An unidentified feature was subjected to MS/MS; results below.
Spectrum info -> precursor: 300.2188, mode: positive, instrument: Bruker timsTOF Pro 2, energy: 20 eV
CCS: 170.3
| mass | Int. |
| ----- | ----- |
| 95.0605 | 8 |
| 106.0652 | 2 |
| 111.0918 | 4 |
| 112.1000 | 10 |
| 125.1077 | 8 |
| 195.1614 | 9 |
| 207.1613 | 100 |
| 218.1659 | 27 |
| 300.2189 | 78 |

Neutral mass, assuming [M+H]+: 300.2188 - 1.0073 = 299.2115 Da.
Against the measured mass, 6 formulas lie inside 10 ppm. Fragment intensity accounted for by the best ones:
C17H25N5 +1.8 ppm, 100%
C14H26FN5O -2.1 ppm, 84%
C16H30ClN3 -4.4 ppm, 18%
C14H29N5S -9.5 ppm, 84%
Note: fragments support C17H25N5 best. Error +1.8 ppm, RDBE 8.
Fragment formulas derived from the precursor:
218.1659 C13H20N3+, loss of C4H6N2
207.1613 C11H19N4+, loss of C6H7N
195.1614 C10H19N4+, loss of C7H7N
112.1000 C6H12N2+, loss of C11H14N3
95.0605 C5H7N2+, loss of C12H19N3
Rough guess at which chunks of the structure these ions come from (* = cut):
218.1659 *CN1CCN(CCc2ccccn2)CC1C
207.1613 *CN1CCN(Cc2nccn2C)C(C)C1
195.1614 *N1CCN(Cc2nccn2C)C(C)C1
95.0605 *Cc1nccn1C
Thus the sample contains 2-methyl-1-[(1-methyl-1H-imidazol-2-yl)methyl]-4-[2-(pyridin-2-yl)ethyl]piperazine (C17H25N5), drawn as CC1CN(CCc2ccccn2)CCN1Cc1nccn1C.
